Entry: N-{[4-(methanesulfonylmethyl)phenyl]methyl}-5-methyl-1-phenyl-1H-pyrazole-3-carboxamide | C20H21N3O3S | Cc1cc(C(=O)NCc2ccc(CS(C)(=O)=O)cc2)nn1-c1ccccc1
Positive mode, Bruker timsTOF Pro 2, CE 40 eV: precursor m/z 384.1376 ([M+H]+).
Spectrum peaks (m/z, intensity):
strong (>30%): 104.062 185.072 200.082 305.153
medium (5-30%): 93.057 109.040 159.092 304.144
weak (<5%): 117.058 158.085 184.087 187.086
CCS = 179.2
